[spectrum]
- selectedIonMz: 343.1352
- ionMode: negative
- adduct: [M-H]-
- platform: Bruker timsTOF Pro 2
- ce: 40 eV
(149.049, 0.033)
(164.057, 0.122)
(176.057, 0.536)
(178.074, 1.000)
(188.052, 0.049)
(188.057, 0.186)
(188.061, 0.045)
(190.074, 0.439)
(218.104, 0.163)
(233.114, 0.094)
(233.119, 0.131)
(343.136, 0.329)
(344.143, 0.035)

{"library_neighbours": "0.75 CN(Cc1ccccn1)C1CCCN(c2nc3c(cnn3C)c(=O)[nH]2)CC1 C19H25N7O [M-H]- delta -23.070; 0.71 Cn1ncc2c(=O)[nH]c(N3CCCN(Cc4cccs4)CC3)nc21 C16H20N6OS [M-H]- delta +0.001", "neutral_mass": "344.1419", "formula": "C16H20N6OS", "smiles": "Cn1ncc2c(=O)[nH]c(N3CCN(CCc4cccs4)CC3)nc21"}
